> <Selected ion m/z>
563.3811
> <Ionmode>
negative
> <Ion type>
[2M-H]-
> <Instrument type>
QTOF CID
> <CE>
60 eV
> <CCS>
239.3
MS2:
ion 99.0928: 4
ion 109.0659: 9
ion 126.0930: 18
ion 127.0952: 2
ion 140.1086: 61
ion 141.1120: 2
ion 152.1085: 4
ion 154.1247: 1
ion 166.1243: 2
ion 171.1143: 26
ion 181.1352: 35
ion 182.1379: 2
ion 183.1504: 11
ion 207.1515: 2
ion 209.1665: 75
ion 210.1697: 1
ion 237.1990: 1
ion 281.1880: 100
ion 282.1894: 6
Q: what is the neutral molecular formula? C15H26N2O3
Best-matching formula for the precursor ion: C30H51N4O6-
How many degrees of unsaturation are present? 4
Please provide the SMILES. O=C(O)CCN1CCCN(C(=O)CC2CCCC2)CC1
